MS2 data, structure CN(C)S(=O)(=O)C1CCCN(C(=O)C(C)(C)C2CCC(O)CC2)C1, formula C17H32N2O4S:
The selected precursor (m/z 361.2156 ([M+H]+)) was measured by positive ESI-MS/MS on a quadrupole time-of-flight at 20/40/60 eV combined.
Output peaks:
Abundant (> 30 %): 81.071 84.082 123.117 193.101. Less abundant (5–30 %): 67.055 141.128 169.123 343.206 361.216. Low abundance (≤ 5 %): 79.055 95.086 316.159.
